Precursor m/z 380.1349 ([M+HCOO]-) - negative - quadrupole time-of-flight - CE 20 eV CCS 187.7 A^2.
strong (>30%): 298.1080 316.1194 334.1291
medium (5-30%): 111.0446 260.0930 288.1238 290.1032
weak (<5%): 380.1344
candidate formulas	C17H21NO6 (-0.6 ppm), C18H22FNO2S (+3.5 ppm), C9H19FN9O2P (-4.9 ppm), C11H19F2N7OS (+8.1 ppm), C14H26Cl2F3N (-8.2 ppm); 47 CHNOPSFCl formulas within 10 ppm
formula	C17H21NO6
fragments	334.1291 C17H20NO6-; 316.1194 C17H18NO5-; 298.1080 C17H16NO4-; 288.1238 C16H18NO4-; 111.0446 C6H7O2-
neutral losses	CH2O2 (formic acid from the adduct) to 334.1291
groups	amide, alcohol, methoxy, benzene ring
smiles	C1=C(C(=O)NC2CCOc3ccc(OC)cc32)CC(O)C(O)C1O
